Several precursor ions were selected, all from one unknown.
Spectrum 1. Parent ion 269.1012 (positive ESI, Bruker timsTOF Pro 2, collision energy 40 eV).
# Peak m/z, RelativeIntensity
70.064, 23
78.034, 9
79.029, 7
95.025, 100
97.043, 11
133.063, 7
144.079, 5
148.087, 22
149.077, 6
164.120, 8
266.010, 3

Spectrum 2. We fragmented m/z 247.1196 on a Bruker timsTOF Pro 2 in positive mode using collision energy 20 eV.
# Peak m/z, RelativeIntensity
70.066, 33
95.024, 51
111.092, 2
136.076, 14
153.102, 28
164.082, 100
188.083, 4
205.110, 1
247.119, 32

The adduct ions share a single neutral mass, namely 246.1120 from 269.1012 as [M+Na]+; 246.1123 from 247.1196 as [M+H]+.
- Elemental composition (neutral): C12H14N4O2
- MS2 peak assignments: from the [M+Na]+ precursor, 148.087 C8H10N3+; 95.025 C4H3N2O+; 79.029 C4H3N2+; 78.034 C5H4N+; 70.064 C4H8N+
- Resolved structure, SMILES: C1CCC(c2cc(C)on2)N1C(=O)c1cc[nH]n1
